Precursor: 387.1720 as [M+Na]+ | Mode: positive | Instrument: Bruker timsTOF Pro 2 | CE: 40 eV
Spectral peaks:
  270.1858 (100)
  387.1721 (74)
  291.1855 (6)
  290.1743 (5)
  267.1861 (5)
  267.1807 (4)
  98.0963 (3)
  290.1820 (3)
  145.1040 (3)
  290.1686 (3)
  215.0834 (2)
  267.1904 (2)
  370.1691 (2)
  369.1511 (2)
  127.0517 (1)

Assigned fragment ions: 270.1858 C18H24NO+; 267.1807 C16H24N2Na+; 98.0963 C6H12N+. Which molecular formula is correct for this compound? C19H28N2O3S. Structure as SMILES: O=S(C)(=O)NCC1CCCCN1C(=O)Cc1ccc2c(c1)CCCC2.
